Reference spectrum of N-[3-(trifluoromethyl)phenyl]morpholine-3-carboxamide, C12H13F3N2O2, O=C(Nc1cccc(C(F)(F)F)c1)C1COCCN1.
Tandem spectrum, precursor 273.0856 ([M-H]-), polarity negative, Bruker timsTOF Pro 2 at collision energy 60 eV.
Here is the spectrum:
# over 30%
160.0387 [C7H5F3N-], 120.0256 [C7H3FN-]
# 5 to 30%
100.0193 [C7H2N-], 140.0311 [C7H4F2N-]
# up to 5%
139.0238 [C7H3F2N-], 133.0271
